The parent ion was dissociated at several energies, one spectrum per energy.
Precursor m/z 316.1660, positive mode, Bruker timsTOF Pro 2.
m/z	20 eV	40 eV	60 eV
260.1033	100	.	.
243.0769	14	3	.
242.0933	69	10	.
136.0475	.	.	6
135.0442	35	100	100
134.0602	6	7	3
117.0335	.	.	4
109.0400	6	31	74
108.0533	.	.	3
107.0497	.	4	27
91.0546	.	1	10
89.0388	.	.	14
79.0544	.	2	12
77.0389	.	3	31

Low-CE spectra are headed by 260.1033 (C13H14N3O3+); high-CE spectra are headed by 135.0442 (C8H7O2+).
Fragmented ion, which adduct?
[M+H]+
Major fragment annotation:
260.1033 C13H14N3O3+, 243.0769 C13H11N2O3+, 242.0933 C13H12N3O2+, 135.0442 C8H7O2+, 109.0400 C5H5N2O+, 107.0497 C7H7O+, 89.0388 C7H5+, 79.0544 C6H7+
Which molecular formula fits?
C17H21N3O3
SMILES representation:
Cc1cc(C(=O)NCc2cccc(C(=O)O)c2)nn1C(C)(C)C
